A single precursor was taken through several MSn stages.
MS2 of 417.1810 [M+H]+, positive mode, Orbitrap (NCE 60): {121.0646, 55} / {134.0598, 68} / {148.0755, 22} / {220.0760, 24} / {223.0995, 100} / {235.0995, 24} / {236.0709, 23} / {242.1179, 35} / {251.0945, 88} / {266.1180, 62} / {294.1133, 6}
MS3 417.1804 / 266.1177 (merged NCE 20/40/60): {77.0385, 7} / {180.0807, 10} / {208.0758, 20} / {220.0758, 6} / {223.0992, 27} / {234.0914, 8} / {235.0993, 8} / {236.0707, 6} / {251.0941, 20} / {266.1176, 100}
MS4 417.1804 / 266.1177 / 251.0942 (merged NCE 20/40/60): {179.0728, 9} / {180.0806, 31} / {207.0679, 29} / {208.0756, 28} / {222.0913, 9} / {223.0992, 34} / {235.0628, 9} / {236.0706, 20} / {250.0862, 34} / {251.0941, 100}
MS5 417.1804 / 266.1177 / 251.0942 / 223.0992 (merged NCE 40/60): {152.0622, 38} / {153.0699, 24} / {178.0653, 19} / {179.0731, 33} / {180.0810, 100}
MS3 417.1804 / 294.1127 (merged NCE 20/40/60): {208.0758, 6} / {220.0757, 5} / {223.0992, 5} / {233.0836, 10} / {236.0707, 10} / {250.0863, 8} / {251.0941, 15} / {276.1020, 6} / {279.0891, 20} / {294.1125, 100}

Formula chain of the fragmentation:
C25H25N2O4+, minus C8H9NO2 gives C17H16NO2+, minus CH3 gives C16H13NO2+, minus CO gives C15H13NO+
C25H25N2O4+, minus C7H9NO gives C18H16NO3+
Anyone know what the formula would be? C25H24N2O4. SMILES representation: COc1ccc(NC2=CC(c3cccc(OC)c3)N(c3ccc(OC)cc3)C2=O)cc1. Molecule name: 5-(3-methoxyphenyl)-1-(4-methoxyphenyl)-3-[(4-methoxyphenyl)amino]-1,5-dihydro-2H-pyrrol-2-one.
